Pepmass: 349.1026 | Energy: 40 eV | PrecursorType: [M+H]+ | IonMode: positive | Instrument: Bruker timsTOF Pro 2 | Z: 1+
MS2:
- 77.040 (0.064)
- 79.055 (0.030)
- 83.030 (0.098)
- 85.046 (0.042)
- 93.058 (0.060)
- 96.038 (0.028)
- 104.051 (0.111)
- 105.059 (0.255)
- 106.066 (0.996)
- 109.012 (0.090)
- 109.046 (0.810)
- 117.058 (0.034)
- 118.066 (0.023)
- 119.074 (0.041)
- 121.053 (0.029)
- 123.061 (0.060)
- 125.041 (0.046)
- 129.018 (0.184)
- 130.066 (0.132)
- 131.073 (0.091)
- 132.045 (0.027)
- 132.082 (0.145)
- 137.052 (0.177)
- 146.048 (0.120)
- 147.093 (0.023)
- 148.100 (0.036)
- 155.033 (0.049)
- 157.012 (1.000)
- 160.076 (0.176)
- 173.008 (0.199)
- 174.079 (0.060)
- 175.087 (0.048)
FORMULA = C17H17FN2O3S
SMILES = Cc1cccc(F)c1S(=O)(=O)NC1CCN(c2ccccc2)C1=O
